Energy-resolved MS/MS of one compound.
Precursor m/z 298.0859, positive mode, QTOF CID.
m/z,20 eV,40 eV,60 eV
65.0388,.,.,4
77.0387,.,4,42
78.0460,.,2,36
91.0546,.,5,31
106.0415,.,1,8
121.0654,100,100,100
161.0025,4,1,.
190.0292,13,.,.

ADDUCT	[M+H]+
FRAGMENTS	190.0292 C5H8N3O3S+; 121.0654 C8H9O+; 91.0546 C7H7+; 78.0460 C6H6+; 77.0387 C6H5+
FORMULA	C12H15N3O4S
SMILES	COc1ccc(CNS(=O)(=O)c2c(N)noc2C)cc1
